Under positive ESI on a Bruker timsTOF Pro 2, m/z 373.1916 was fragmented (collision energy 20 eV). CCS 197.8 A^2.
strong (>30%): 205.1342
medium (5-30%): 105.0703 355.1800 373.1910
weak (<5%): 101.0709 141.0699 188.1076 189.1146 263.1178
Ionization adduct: [M+H]+. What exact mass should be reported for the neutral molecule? 372.1838. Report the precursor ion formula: C24H25N2O2+. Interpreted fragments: 355.1800 C24H23N2O+, 205.1342 C12H17N2O+, 105.0703 C8H9+, 101.0709 C4H9N2O+. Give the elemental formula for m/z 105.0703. C8H9+. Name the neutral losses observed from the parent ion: H2O (water) to 355.1800. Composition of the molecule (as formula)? C24H24N2O2. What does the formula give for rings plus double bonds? 14. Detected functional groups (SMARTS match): amide; lactam; benzene ring. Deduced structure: Cc1ccc(CN2CCC(NC(=O)Cc3ccc4ccccc4c3)C2=O)cc1.
